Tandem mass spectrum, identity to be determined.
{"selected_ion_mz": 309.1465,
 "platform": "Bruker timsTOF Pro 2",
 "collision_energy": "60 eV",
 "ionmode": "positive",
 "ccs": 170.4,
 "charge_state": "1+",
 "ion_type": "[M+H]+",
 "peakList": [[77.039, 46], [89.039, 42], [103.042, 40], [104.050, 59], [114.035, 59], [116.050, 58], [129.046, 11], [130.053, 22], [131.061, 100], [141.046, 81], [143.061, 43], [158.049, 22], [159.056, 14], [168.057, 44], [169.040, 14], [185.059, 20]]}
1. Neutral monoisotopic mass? 308.1386
2. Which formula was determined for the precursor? C16H17N6O+
3. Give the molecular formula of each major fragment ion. 185.059 C8H5N6+, 77.039 C6H5+
4. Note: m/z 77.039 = C6H5+
5. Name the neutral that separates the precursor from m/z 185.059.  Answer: C8H12O
6. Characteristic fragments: 77.039 = phenyl
7. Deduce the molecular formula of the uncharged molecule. C16H16N6O
8. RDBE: 12
9. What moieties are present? nitrile; benzene ring; pyrimidine
10. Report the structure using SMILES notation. CC(C)(C#N)CCn1cnc2c(nnn2-c2ccccc2)c1=O
11. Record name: 2,2-dimethyl-4-{7-oxo-3-phenyl-3H,6H,7H-[1,2,3]triazolo[4,5-d]pyrimidin-6-yl}butanenitrile
